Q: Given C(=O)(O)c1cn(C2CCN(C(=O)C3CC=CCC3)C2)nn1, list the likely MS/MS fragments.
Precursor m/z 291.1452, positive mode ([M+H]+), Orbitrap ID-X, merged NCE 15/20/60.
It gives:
s (30-100%): m/z 70.065	81.070	139.098	247.156
m (5-30%): m/z 53.038	68.049	79.054	96.044	111.091	178.123	179.131	219.149	291.146
w (0-5%): m/z 83.060	137.071	138.091
